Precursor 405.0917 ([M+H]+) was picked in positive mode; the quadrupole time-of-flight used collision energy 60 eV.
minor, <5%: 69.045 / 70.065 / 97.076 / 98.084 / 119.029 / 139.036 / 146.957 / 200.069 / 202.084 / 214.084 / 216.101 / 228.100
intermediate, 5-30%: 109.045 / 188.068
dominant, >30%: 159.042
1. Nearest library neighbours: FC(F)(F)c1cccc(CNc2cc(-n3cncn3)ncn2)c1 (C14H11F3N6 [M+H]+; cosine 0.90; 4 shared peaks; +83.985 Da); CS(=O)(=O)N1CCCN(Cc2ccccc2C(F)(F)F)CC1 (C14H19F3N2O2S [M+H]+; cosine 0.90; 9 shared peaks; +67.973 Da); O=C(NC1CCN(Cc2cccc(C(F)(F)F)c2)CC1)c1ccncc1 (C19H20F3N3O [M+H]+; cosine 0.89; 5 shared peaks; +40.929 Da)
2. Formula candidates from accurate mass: C17H19F3N2O2S2 (+1.0 ppm), C16H18F2N2O6S (-2.3 ppm), C13H19ClF6O5 (+4.7 ppm); 236 CHNOPSFCl formulas within 10 ppm
3. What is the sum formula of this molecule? C17H19F3N2O2S2
4. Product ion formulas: 188.068 C9H9F3N+; 146.957 C4H3O2S2+; 119.029 C8H4F+; 109.045 C7H6F+; 98.084 C5H10N2+
5. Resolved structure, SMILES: O=S(=O)(c1cccs1)N1CCCN(Cc2ccc(C(F)(F)F)cc2)CC1
